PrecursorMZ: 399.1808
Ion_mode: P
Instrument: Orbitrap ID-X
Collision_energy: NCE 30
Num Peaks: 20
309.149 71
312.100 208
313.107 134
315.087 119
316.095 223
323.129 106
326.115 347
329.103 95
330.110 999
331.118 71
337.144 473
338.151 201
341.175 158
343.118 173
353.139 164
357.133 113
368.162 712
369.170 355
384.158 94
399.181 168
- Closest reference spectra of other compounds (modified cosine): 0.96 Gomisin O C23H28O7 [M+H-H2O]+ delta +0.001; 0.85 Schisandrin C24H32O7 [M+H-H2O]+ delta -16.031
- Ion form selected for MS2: [M+H-H2O]+
- Monoisotopic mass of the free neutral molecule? 416.1835
- What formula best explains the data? C23H28O7
- Deduce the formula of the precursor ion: C23H27O6+
- Main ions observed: 369.170 C22H25O5+, 368.162 C22H24O5+, 337.144 C21H21O4+, 330.110 C18H18O6+, 326.115 C19H18O5+
- What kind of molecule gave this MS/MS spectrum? Hydrolyzable tannins
- Classification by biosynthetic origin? Shikimates and Phenylpropanoids; Lignans; Dibenzocyclooctadienes lignans
- So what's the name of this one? Schisandrol B
- Resolved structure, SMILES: COc1cc2c(c(OC)c1OC)-c1c(cc3c(c1OC)OCO3)CC(C)C(C)(O)C2
- Most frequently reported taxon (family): Schisandraceae
